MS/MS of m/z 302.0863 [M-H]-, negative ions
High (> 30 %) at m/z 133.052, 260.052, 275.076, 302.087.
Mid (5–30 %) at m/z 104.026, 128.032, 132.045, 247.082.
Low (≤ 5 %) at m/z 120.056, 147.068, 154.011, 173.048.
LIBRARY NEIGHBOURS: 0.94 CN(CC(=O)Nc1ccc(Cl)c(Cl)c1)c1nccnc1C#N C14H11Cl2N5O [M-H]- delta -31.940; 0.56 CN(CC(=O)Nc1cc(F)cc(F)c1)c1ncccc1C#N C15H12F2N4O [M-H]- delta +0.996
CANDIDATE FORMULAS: C6H13ClF3N9 (+0.4 ppm), C8H19ClFN5O2S (+1.2 ppm), C14H11F2N5O (+1.4 ppm), C13H16ClF2N3O (-4.7 ppm); 44 CHNOPSFCl formulas within 10 ppm
FORMULA: C14H11F2N5O
RDBE: 11
GROUPS: amide, nitrile, benzene ring, aryl fluoride
SMILES: CN(CC(=O)Nc1cc(F)cc(F)c1)c1nccnc1C#N
INSTRUMENT: Bruker timsTOF Pro 2
COLLISION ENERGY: 20 eV
CCS: 166.7
